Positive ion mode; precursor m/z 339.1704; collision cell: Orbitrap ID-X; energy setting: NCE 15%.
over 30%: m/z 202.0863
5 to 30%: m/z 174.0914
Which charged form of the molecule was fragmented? [M+H]+
Candidate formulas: C11H24FN6O3P (-0.1 ppm), C20H22N2O3 (+0.2 ppm), C16H26F3O2P (+2.6 ppm); 22 CHNOPSFCl formulas within 5 ppm
Proposed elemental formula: C20H22N2O3
Formula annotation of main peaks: 202.0863 C12H12NO2+, 174.0914 C11H12NO+
Identify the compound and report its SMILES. O=C(CN1C(=O)CCCc2ccccc21)NCCOc1ccccc1
